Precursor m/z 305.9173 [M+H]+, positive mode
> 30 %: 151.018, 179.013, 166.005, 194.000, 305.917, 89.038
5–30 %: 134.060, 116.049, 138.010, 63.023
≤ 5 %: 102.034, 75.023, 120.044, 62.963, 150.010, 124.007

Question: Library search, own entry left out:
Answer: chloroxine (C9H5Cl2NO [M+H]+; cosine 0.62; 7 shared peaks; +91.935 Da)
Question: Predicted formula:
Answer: C9H5ClINO
Question: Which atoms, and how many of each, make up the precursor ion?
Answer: C9H6ClINO+
Question: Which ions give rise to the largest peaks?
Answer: 179.013 C9H6ClNO+; 151.018 C8H6ClN+; 116.049 C8H6N+
Question: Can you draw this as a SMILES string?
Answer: c1c(I)c(O)c2ncccc2c1Cl
Question: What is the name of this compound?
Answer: clioquinol
Question: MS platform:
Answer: Orbitrap ID-X, MSn scans merged into one pseudo-MS2
Question: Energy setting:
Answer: stepped or merged NCE 20/40/45/60
